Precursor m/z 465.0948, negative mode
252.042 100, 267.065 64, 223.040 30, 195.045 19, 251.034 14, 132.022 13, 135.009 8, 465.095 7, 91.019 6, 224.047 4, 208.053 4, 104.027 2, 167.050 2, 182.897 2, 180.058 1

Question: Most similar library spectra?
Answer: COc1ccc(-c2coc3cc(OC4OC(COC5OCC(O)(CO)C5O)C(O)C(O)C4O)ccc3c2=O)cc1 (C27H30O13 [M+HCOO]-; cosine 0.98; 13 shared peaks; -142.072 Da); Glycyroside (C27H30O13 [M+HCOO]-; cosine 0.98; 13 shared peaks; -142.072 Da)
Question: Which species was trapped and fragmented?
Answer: [M+Cl]-
Question: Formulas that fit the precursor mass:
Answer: C14H23ClF3N6O2P (-1.6 ppm), C22H22O9 (-2.3 ppm), C17H25F3O7S (-4.4 ppm); 126 CHNOPSFCl formulas within 5 ppm
Question: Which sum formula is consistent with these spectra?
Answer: C22H22O9
Question: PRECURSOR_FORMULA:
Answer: C22H22ClO9-
Question: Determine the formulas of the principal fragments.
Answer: 267.065 C16H11O4-; 252.042 C15H8O4-; 251.034 C15H7O4-; 224.047 C14H8O3-; 223.040 C14H7O3-; 208.053 C14H8O2-; 132.022 C8H4O2-; 91.019 C6H3O-
Question: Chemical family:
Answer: Phenylpropanoids and polyketides > Isoflavonoids > Isoflavonoid O-glycosides
Question: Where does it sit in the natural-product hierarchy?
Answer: Shikimates and Phenylpropanoids; Isoflavonoids; Isoflavones
Question: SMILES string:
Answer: COc1ccc(-c2coc3cc(OC4OC(CO)C(O)C(O)C4O)ccc3c2=O)cc1
Question: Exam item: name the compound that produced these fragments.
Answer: Ononin
Question: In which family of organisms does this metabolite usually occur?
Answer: Fabaceae
Question: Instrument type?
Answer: Orbitrap ID-X, MSn scans merged into one pseudo-MS2
Question: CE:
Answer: NCE 15/20/40/60 merged
